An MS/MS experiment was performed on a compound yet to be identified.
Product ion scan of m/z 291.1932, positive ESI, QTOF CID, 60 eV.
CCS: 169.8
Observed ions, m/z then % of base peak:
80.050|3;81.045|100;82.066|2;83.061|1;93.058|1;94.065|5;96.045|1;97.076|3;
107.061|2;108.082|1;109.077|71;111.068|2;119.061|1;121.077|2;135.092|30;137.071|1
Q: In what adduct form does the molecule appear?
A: [M+H]+
Q: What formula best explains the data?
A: C14H22N6O
Q: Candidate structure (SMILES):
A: c1c(C2CN(Cc3cncn3CC)CC2OC)nnn1C
